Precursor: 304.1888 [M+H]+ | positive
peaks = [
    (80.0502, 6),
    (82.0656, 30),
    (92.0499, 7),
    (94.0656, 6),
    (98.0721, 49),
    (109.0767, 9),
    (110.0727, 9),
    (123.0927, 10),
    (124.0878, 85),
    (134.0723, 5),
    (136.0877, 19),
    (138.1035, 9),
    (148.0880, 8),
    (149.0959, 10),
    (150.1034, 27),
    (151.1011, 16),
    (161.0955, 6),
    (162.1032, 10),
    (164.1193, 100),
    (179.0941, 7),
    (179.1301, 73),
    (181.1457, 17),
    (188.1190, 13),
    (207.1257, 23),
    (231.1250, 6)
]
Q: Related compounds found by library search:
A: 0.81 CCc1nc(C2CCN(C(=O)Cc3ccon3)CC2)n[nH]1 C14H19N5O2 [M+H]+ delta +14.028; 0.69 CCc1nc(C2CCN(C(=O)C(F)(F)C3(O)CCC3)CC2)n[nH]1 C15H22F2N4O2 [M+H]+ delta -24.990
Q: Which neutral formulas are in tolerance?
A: C14H21N7O (+2.5 ppm), C16H27F2NS (-5.6 ppm), C9H21F4N7 (+6.8 ppm); 15 CHNOPSFCl formulas within 10 ppm
Q: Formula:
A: C14H21N7O
Q: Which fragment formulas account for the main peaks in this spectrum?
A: 179.1301 C9H15N4+, 164.1193 C9H14N3+, 124.0878 C6H10N3+, 98.0721 C4H8N3+, 82.0656 C5H8N+
Q: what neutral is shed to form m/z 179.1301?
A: C5H7N3O
Q: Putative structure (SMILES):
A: CCc1nc(C2CCN(C(=O)c3cnnn3CC)CC2)n[nH]1
Q: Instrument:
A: Bruker timsTOF Pro 2
Q: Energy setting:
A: 40 eV
Q: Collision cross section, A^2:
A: 178.6
